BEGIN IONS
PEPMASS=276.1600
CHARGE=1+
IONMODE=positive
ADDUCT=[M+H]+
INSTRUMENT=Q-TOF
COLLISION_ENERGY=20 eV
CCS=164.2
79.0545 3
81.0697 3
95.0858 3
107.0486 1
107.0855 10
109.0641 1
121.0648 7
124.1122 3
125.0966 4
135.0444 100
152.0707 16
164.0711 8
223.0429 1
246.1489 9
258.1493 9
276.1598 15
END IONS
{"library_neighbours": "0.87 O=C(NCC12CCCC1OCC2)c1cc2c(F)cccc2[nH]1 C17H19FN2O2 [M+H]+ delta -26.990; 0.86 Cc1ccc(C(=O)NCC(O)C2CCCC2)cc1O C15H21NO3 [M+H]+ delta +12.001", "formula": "C16H21NO3", "precursor_ion": "C16H22NO3+", "fragments": "258.1493 C16H20NO2+; 246.1489 C15H20NO2+; 164.0711 C9H10NO2+; 152.0707 C8H10NO2+; 135.0444 C8H7O2+; 125.0966 C8H13O+; 121.0648 C8H9O+; 107.0855 C8H11+", "diagnostic_ions": "135.0444 = methylenedioxybenzyl or methoxybenzoyl", "smiles": "COc1cccc(C(=O)NCC2CC23CCOCC3)c1", "name": "3-methoxy-N-({6-oxaspiro[2.5]octan-1-yl}methyl)benzamide"}
